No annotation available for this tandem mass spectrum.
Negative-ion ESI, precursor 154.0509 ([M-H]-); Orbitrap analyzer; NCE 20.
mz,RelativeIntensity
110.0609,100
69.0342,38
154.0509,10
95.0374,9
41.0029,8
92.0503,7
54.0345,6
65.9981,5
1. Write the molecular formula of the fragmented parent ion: C7H8NO3-
2. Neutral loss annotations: CO2 (carbon dioxide) to 110.0609, C4H8O2 (C4H8O2) to 65.9981
3. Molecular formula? C7H9NO3
4. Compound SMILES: CCc1onc(C)c1C(=O)O
